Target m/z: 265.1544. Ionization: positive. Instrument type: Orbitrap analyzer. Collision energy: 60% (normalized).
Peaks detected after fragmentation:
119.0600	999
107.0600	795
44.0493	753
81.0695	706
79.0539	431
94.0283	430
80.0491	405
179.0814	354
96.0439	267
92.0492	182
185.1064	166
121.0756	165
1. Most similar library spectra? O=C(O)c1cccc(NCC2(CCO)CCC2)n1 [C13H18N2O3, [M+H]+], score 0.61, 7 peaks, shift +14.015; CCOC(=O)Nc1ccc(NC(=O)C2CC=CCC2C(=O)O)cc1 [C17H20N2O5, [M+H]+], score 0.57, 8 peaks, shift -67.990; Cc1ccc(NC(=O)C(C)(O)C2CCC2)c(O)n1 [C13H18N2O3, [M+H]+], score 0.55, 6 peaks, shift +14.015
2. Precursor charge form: [M+H]+
3. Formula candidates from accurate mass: C14H20N2O3 (-1.0 ppm), C9H21ClN6O (+2.2 ppm), C8H21N6O2P (+2.9 ppm); 6 CHNOPSFCl formulas within 5 ppm
4. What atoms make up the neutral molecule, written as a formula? C14H20N2O3
5. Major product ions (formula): 179.0814 C9H11N2O2+, 119.0600 C7H7N2+, 107.0600 C6H7N2+, 94.0283 C5H4NO+, 81.0695 C6H9+, 80.0491 C5H6N+, 79.0539 C6H7+, 44.0493 C2H6N+
6. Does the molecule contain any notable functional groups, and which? ester, alcohol, methoxy, pyridine
7. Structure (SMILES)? COC(=O)c1cccc(N(C)CC2CCCC2O)n1
